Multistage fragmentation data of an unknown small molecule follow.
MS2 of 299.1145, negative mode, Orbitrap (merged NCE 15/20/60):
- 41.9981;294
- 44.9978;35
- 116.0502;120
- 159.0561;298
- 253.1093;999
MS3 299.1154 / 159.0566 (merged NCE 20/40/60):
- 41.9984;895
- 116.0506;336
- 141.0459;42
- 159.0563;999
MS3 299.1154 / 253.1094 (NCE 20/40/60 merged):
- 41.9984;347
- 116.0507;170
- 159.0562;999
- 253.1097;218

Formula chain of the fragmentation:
C15H15N4O3-, minus C6H8N2O2 gives C9H7N2O-
C15H15N4O3-, minus CH2O2 gives C14H13N4O-
adduct: [M+HCOO]-
formula: C14H14N4O
smiles: Cc1cc(CNC(=O)c2cc3ccccc3[nH]2)n[nH]1
